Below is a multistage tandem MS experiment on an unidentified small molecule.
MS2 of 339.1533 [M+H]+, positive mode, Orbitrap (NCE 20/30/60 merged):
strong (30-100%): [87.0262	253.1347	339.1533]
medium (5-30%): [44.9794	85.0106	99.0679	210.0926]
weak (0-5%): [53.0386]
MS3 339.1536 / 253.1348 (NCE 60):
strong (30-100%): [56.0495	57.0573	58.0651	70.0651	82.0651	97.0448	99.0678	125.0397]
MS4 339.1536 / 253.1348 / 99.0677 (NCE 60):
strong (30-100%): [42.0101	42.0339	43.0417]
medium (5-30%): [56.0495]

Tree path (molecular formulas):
C17H24FN2O2S+, minus C4H6S gives C13H18FN2O2+, minus C8H9FNO gives C5H9NO+
1. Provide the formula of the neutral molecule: C17H23FN2O2S
2. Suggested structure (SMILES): O=C(COc1ccccc1F)N1CCCN(C2CCSC2)CC1
